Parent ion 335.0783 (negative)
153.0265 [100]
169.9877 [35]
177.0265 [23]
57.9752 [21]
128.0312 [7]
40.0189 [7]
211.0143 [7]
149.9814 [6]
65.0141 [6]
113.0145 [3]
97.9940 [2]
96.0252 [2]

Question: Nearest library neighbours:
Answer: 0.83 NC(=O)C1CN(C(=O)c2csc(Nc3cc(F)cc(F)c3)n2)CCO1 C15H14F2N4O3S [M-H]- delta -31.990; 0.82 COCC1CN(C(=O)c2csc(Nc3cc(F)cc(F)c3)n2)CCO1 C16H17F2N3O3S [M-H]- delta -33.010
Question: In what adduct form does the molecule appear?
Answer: [M-H]-
Question: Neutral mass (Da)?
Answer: 336.0856
Question: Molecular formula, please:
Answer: C15H14F2N4OS
Question: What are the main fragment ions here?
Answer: 211.0143 C9H5F2N2S-, 128.0312 C6H4F2N-, 40.0189 C2H2N-
Question: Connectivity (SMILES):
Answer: CC(C#N)CN(C)C(=O)c1csc(Nc2cc(F)cc(F)c2)n1
Question: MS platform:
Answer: Orbitrap ID-X
Question: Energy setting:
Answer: NCE 60%
